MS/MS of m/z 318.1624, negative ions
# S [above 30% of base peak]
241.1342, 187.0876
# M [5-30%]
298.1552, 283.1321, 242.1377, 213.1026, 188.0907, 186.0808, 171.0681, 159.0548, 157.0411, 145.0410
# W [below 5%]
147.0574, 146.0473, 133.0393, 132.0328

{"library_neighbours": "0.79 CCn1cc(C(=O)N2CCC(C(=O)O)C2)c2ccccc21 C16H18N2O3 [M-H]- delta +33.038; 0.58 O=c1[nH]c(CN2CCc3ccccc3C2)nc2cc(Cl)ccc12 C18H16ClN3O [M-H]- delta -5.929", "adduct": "[M-H]-", "formula": "C17H22FN3O2", "fragments": "283.1321 C16H17N3O2-; 241.1342 C15H17N2O-; 187.0876 C11H11N2O-", "groups": "amide, lactam, aniline nitrogen, benzene ring, pyrrolidine, aryl fluoride", "smiles": "N1(c2cccc(F)c2NC(=O)C2CCCC(=O)N2C)CCCC1", "name": "N-[2-fluoro-6-(pyrrolidin-1-yl)phenyl]-1-methyl-6-oxopiperidine-2-carboxamide", "instrument": "Bruker timsTOF Pro 2", "collision_energy": "40 eV", "ccs": "185.3"}
